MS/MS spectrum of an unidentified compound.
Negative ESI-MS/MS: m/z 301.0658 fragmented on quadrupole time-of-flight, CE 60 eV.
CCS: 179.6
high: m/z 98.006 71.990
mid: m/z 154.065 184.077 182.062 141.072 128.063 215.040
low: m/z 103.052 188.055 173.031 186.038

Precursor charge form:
[M-H]-
What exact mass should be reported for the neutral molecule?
302.0725
Ion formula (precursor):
C15H13N2O3S-
Give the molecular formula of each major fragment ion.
154.065 C11H8N-; 128.063 C10H8-; 98.006 C4H4NS-
Propose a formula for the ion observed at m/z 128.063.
C10H8-
What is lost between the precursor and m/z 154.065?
C4H5NO3S
Neutral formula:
C15H14N2O3S
DBE:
10
Predicted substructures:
carboxylic acid, amide, benzene ring
Give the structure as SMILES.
O=C(O)C1Cc2ccccc2CN1C(=O)c1csnc1C
